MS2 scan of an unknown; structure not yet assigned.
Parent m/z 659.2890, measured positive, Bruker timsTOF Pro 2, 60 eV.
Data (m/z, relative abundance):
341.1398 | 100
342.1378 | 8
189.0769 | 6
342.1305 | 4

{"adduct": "[2M+Na]+", "neutral_mass": "318.1492", "precursor_ion": "C32H38F2N8NaO4+", "formula": "C16H19FN4O2", "rdbe": "9", "groups": "amide, methoxy, benzene ring, aryl fluoride", "smiles": "CCn1cc(C(=O)NC2CC(c3ccc(OC)c(F)c3)C2)nn1", "name": "1-ethyl-N-[(1r,3r)-3-(3-fluoro-4-methoxyphenyl)cyclobutyl]-1H-1,2,3-triazole-4-carboxamide"}
